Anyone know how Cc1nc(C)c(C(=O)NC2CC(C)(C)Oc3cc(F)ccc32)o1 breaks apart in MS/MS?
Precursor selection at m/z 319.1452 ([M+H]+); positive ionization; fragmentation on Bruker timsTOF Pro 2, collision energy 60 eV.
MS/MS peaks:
<peaks>
| 98.0604 | 1.00 | = C5H8NO+
| 141.0661 | 0.34 | = C6H9N2O2+
| 125.0402 | 0.25 | = C7H6FO+
| 109.0452 | 0.11 | = C7H6F+
| 124.0398 | 0.10 | = C6H6NO2+
| 70.0658 | 0.06 | = C4H8N+
| 82.0295 | 0.06 |
| 151.0544 | 0.05 |
| 179.0877 | 0.04 | = C11H12FO+
| 164.0632 | 0.04 | = C10H9FO+
| 103.0551 | 0.04 |
| 123.0606 | 0.04 | = C8H8F+
| 96.0448 | 0.04 | = C5H6NO+
| 163.0553 | 0.03 | = C10H8FO+
| 139.0551 | 0.02 | = C8H8FO+
| 97.0460 | 0.02 | = C6H6F+
| 149.0412 | 0.02 | = C9H6FO+
</peaks>
